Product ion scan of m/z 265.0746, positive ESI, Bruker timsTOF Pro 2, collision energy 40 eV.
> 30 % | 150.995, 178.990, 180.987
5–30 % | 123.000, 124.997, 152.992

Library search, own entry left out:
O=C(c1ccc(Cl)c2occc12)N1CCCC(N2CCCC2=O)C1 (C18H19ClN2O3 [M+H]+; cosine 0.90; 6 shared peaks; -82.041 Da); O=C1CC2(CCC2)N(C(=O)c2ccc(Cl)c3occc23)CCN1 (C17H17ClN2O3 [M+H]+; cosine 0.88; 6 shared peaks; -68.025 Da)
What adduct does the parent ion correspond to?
[M+H]+
Formula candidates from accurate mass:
C6H13ClN8S (+0.3 ppm), C13H13ClN2O2 (+2.9 ppm), C9H6F2N8 (-3.9 ppm), C9H17N2O3PS (-9.2 ppm); 34 CHNOPSFCl formulas within 10 ppm
Empirical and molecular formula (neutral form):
C13H13ClN2O2
Formula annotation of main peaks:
178.990 C9H4ClO2+; 150.995 C8H4ClO+; 123.000 C7H4Cl+
Precursor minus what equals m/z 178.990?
C4H10N2
Resolved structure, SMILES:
o1ccc2c(C(=O)N3CCC(N)C3)ccc(Cl)c12
